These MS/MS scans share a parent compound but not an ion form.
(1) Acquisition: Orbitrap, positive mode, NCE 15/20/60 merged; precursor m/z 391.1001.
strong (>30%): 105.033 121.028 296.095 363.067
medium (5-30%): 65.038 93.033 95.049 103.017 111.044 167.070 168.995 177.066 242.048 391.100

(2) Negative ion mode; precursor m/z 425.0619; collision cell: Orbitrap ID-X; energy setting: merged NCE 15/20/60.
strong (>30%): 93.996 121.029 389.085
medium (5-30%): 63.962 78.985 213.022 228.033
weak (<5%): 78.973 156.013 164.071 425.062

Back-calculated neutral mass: 390.0928 from 391.1001 as [M+H]+; 390.0925 from 425.0619 as [M+Cl]-.
1. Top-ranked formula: C15H22N2O6S2
2. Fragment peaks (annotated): from the [M+H]+ precursor, 363.067 C13H19N2O6S2+; 296.095 C14H18NO4S+; 121.028 C7H5O2+; 105.033 C7H5O+; 65.038 C5H5+
3. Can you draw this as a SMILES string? CCOC(=O)c1cccc(S(=O)(=O)N2CCCC(NS(C)(=O)=O)C2)c1
